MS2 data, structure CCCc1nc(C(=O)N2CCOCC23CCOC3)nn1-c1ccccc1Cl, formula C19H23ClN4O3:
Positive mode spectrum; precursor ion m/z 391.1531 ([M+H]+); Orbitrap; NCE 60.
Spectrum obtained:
55.0542 ... 43; 56.0494 ... 6; 57.0698 ... 5; 70.0651 ... 4; 82.0650 ... 5; 83.0490 ... 87; 98.0599 ... 3; 98.9995 ... 10; 111.0440 ... 3; 121.0284 ... 3; 122.9996 ... 11; 126.0104 ... 3; 126.0912 ... 8; 139.0057 ... 23; 149.0233 ... 31; 151.0057 ... 100; 179.0007 ... 13; 247.0745 ... 33; 266.0360 ... 3; 266.0689 ... 85
